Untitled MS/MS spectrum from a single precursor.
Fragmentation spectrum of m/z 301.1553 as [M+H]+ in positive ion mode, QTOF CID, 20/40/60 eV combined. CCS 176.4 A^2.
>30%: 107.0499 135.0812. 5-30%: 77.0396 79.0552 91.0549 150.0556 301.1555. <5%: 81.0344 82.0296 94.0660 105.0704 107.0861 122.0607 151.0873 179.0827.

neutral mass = 300.1474
precursor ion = C17H21N2O3+
fragments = 135.0812 C9H11O+, 107.0499 C7H7O+, 77.0396 C6H5+
diagnostic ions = 91.0549 = benzyl/tropylium, 77.0396 = phenyl
formula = C17H20N2O3
rdbe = 9
groups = amide; benzene ring
smiles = CCOc1cccc(CNC(=O)C2(c3cc(C)no3)CC2)c1
